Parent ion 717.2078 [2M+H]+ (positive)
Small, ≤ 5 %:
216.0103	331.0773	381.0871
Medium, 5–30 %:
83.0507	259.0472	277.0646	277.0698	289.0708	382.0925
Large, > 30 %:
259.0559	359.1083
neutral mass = 358.0999
formula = C15H19FN2O5S
fragments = 83.0507 C5H7O+
groups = amide; sulfonamide; benzene ring; morpholine; aryl fluoride
smiles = O=S(=O)(c1ccc(F)c(NC(C)=O)c1)N1CCOCC12CCOC2
name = N-(5-{2,9-dioxa-6-azaspiro[4.5]decane-6-sulfonyl}-2-fluorophenyl)acetamide
instrument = Bruker timsTOF Pro 2
collision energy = 40 eV
ccs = 238.7
